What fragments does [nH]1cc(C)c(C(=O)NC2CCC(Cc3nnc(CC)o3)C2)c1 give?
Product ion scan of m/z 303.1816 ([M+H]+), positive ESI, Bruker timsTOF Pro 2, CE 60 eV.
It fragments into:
S [above 30% of base peak]: m/z 108.0449
M [5-30%]: m/z 80.0500, 113.0715, 179.1185
W [below 5%]: m/z 81.0702, 140.1189
CCS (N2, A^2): 172.1
